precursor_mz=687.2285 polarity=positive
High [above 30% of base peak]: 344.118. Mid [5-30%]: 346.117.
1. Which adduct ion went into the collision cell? [2M+H]+
2. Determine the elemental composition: C16H17N5O2S
3. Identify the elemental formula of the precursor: C32H35N10O4S2+
4. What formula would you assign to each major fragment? 344.118 C16H18N5O2S+
5. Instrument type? Bruker timsTOF Pro 2
6. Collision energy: 20 eV
7. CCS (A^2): 252.4
